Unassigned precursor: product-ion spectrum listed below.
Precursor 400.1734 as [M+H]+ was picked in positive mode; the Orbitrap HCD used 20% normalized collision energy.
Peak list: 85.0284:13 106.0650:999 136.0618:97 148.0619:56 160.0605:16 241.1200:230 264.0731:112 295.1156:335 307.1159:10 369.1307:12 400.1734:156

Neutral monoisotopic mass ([M+H]+): 400.1734 - 1.0073 = 399.1661 Da
49 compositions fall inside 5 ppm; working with C18H21N7O4 (+1.6 ppm; RDBE 12).
Fragment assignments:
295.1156 C11H15N6O4+, loss of C7H7N
264.0731 C10H10N5O4+, loss of C8H12N2
241.1200 C12H13N6+, loss of C6H9NO4
136.0618 C5H6N5+, loss of C13H16N2O4; protonated adenine
106.0650 C7H8N+, loss of C11H14N6O4
Suggested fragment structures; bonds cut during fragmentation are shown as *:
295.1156 *Nc1ncnc2c1ncn2C1OC(C(=O)NC)C(O)C1O
241.1200 *n1cnc2c(NCc3ccc(N)cc3)ncnc21
136.0618 *Nc1ncnc2c1ncn2*
106.0650 *Cc1ccc(N)cc1
Result: Ab-meca | C18H21N7O4 | CNC(=O)C1OC(n2cnc3c(NCc4ccc(N)cc4)ncnc32)C(O)C1O
Class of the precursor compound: Nucleosides, nucleotides, and analogues > Purine nucleosides
